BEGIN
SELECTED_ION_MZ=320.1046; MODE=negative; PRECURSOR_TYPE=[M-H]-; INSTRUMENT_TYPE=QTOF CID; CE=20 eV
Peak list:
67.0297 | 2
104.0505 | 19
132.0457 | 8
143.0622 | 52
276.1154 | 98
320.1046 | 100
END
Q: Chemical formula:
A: C18H15N3O3
Q: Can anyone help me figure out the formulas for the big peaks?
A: 276.1154 C17H14N3O-; 143.0622 C9H7N2-; 104.0505 C7H6N-
Q: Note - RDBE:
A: 13
Q: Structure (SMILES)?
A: c1ccc(C(=O)O)cc1CNC(=O)c1cccc(-n2ccnc2)c1
